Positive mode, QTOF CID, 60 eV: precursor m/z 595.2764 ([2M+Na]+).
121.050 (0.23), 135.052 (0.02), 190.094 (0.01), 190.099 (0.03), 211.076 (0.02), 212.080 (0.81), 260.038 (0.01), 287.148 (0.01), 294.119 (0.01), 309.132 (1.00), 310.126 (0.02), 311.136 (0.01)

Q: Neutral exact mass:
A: 286.1430
Q: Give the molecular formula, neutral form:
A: C15H18N4O2
Q: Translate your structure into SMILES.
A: Cc1ccc(C)c(-n2cnc(=O)n2C2CCN(C)C2=O)c1
